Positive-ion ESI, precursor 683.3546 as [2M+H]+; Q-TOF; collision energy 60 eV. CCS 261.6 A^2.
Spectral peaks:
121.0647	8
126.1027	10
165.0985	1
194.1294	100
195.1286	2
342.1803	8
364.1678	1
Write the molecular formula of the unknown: C19H23N3O3
Annotated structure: Cc1ccc(CC(=O)N2CCCC(c3noc(C4CC4)n3)C2)cc1O
